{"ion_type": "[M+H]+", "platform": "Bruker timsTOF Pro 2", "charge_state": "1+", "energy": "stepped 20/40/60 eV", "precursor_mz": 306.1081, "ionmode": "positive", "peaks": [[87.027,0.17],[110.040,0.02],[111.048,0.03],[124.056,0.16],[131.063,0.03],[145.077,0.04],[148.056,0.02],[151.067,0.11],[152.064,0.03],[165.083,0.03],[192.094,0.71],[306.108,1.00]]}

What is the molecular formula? C15H16FN3OS. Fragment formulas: 192.094 C10H11FN3+, 87.027 C4H7S+. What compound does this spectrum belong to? N-[1-(2-fluorophenyl)-3-methyl-1H-pyrazol-5-yl]thiolane-2-carboxamide. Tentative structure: Cc1cc(NC(=O)C2CCCS2)n(-c2ccccc2F)n1.
